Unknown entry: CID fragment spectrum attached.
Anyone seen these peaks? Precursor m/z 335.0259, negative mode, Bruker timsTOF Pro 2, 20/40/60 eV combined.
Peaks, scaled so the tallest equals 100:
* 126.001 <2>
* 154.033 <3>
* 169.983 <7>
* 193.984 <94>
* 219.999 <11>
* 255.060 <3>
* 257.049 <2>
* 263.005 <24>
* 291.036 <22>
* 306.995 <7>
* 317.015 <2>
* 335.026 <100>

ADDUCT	[M-H]-
FORMULA	C15H13ClN2O3S
SMILES	O=C(NC1(C(=O)O)CCC1)c1csc(-c2ccc(Cl)cc2)n1
